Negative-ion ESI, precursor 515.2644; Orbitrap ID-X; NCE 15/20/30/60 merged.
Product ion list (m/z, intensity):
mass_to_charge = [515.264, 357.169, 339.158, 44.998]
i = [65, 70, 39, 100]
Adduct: [M+HCOO]-
Neutral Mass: 470.2668
Formula: C28H38O6
Precursor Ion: C29H39O8-
Fragments: 357.169 C21H25O5-, 339.158 C21H23O4-, 44.998 CHO2-
Class: Steroids and steroid derivatives / Hydroxysteroids
Groups: ketone, alcohol, steroid-type tetracycle
Smiles: C1C(O)C2C(CCC3=CC(=O)C=CC32C)C2CC3OC(C4CCCCC4)OC3(C(=O)CO)C12C
Name: Desisobutyrylciclesonide
